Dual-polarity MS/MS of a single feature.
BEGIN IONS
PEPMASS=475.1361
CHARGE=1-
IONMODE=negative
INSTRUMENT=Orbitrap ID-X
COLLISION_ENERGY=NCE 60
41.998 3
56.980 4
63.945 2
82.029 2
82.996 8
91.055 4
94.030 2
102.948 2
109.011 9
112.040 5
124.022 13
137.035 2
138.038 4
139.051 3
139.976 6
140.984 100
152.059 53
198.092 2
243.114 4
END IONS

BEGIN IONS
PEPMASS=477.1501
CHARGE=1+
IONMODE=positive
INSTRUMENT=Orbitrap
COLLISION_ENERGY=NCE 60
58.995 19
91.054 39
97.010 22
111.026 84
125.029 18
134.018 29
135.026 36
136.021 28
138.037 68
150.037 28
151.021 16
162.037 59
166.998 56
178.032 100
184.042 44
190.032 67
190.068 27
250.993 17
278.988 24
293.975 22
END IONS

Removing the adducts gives 476.1434 from 475.1361 as [M-H]-, 476.1428 from 477.1501 as [M+H]+.
{"formula": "C23H28N2O5S2", "fragments": "from the [M+H]+ precursor, 190.032 C10H8NOS+, 178.032 C9H8NOS+, 166.998 C8H7S2+, 138.037 C7H8NS+, 111.026 C6H7S+", "smiles": "CCOC(=O)C(CCc1ccccc1)NC1CSC(c2cccs2)CN(CC(=O)O)C1=O", "name": "Temocapril"}
